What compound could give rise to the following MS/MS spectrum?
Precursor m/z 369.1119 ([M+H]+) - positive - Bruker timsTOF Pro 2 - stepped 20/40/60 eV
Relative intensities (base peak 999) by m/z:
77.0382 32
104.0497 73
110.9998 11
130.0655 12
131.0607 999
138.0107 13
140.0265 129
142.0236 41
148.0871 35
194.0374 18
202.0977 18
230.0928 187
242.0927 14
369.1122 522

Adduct [M+H]+ -> M = 369.1119 - 1.0073 = 368.1046 Da
formula_candidates=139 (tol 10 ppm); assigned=C19H17ClN4O2; error=+1.7 ppm; rdbe=13
Which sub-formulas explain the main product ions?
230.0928 C12H12N3O2+, loss of C7H6ClN
148.0871 C8H10N3+, loss of C11H8ClNO2
140.0265 C7H7ClN+, loss of C12H11N3O2
131.0607 C8H7N2+, loss of C11H11ClN2O2
104.0497 C7H6N+, loss of C12H12ClN3O2
It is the C19H17ClN4O2 compound drawn as O=C(NCc1nc2ccccc2[nH]1)C1CC(=O)N(c2ccc(Cl)cc2)C1.
